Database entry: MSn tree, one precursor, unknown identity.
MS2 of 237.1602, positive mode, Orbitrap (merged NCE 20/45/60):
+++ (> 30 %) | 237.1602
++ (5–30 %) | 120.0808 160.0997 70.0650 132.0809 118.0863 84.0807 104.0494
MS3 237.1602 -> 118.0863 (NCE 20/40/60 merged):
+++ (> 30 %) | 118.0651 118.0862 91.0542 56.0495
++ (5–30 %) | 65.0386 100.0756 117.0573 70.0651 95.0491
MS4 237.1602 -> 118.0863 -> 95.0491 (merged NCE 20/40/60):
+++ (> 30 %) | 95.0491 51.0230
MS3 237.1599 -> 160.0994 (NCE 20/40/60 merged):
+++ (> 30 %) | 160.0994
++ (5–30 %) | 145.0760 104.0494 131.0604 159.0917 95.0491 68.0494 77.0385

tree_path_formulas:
C13H21N2O2+ -(C8H9N)-> C5H12NO2+
C13H21N2O2+ -(C3H9O2)-> C10H12N2+
{"adduct": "[M+H]+", "formula": "C13H20N2O2", "class": "Piperazines", "smiles": "OCC(O)CN1CCN(c2ccccc2)CC1"}
